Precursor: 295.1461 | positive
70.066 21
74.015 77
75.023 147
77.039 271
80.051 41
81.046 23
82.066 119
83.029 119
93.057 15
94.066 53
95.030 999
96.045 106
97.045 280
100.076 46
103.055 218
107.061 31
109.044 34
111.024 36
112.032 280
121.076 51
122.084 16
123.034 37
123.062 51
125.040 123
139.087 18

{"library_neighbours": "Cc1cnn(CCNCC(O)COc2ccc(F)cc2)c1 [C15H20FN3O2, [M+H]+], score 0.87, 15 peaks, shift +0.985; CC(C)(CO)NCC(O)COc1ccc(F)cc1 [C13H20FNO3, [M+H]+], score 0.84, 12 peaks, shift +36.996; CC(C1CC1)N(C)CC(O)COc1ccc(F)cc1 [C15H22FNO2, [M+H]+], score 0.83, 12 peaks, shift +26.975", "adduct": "[M+H]+", "candidate_formulas": "C17H23ClO2 (+0.6 ppm), C15H19FN2O3 (+2.9 ppm), C10H19F5N2O2 (+7.3 ppm); 26 CHNOPSFCl formulas within 10 ppm", "formula": "C15H19FN2O3", "precursor_ion": "C15H20FN2O3+", "smiles": "n1oc(C)cc1CN(C)CC(O)COc1ccc(F)cc1", "instrument": "Bruker timsTOF Pro 2", "collision_energy": "60 eV", "ccs": "167.9"}
